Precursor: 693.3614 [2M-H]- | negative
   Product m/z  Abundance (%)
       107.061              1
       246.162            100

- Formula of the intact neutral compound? C18H25N3O4
- Substructure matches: carboxylic acid; amide; tertiary amine; benzene ring
- Please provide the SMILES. C1CCCCCN1CC(=O)Nc1cccc(NC(=O)C(C)C(=O)O)c1
- Instrument: Bruker timsTOF Pro 2
- Energy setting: 60 eV
- Collision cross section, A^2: 254.8
